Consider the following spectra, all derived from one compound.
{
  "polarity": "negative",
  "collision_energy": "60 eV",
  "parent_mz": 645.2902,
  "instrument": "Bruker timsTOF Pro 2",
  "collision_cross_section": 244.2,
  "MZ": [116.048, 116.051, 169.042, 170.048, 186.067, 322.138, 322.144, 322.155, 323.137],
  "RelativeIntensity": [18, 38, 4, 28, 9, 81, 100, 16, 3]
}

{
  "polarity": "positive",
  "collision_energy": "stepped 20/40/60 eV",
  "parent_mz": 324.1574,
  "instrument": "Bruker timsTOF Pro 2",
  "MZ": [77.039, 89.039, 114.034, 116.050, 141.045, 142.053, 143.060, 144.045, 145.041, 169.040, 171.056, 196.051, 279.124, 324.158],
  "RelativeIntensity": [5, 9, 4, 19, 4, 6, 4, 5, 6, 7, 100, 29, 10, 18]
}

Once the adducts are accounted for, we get 323.1487 from 645.2902 as [2M-H]-; 323.1501 from 324.1574 as [M+H]+.
Formula	C16H17N7O
Fragments	from the [M+H]+ precursor, 196.051 C11H6N3O+; 171.056 C10H7N2O+; 169.040 C10H5N2O+; 145.041 C8H5N2O+; 142.053 C9H6N2+
Smiles	O=C(c1ccnn1-c1ccccc1)N1CCCC(c2nnn[nH]2)C1
